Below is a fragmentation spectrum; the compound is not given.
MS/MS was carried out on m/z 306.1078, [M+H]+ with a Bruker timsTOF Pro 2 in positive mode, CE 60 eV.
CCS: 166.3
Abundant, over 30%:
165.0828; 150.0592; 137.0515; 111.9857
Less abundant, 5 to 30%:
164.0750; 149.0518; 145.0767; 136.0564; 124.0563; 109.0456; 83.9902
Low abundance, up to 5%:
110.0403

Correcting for [M+H]+, the parent compound comes out at 306.1078 - 1.0073 = 305.1005 Da.
formula_candidates=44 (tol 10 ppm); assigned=C15H16FN3OS; error=+2.3 ppm; rdbe=9
Explained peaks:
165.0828 C9H10FN2+, loss of C6H7NOS
164.0750 C9H9FN2+, loss of C6H8NOS
150.0592 C8H7FN2+, loss of C7H10NOS
149.0518 C8H6FN2+, loss of C7H11NOS
136.0564 C8H7FN+, loss of C7H10N2OS
124.0563 C7H7FN+, loss of C8H10N2OS
111.9857 C4H2NOS+, loss of C11H15FN2
109.0456 C7H6F+, loss of C8H11N3OS; fluorobenzyl
83.9902 C3H2NS+, loss of C12H15FN2O
The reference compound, CCCN1CCN(C(=O)c2cscn2)c2cc(F)ccc21, has the formula C15H16FN3OS.
